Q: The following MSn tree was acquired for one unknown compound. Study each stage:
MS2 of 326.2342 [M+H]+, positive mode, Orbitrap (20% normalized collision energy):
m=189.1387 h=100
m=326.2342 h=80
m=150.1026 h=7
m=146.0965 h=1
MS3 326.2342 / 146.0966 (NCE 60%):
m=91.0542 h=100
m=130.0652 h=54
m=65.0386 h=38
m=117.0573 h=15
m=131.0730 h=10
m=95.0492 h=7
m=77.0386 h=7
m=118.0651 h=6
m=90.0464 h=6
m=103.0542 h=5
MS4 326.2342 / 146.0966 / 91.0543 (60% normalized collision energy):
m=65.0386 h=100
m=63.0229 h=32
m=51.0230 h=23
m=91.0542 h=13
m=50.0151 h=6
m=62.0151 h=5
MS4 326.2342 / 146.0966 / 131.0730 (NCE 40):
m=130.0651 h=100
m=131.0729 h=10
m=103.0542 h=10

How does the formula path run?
C19H28N5+, minus C9H16N4 gives C10H12N+, minus C3H5N gives C7H7+
C19H28N5+, minus C9H16N4 gives C10H12N+, minus CH3 gives C9H9N+
1. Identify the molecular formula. C19H27N5
2. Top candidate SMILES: Cc1ccccc1N1CCN(CCc2nnc3n2CCCC3)CC1
3. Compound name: Dapiprazole
